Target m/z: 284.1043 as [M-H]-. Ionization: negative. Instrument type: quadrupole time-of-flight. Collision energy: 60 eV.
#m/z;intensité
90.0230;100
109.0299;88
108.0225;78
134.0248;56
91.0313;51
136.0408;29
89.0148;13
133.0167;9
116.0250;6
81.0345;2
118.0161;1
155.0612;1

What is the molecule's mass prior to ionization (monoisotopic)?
285.1113
Annotated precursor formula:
C15H14N3O3-
Write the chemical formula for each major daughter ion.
116.0250 C6H2N3-, 91.0313 C5H3N2-, 90.0230 C5H2N2-, 89.0148 C5HN2-
What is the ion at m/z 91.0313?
C5H3N2-
Which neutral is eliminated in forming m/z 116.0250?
C9H12O3
What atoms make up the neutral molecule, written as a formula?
C15H15N3O3
From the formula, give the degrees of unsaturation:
10
Which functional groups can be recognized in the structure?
amide, methoxy, nitrile, benzene ring
Suggested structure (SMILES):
O(C)c1ccc(OC)cc1CNC(=O)c1cc(C#N)c[nH]1
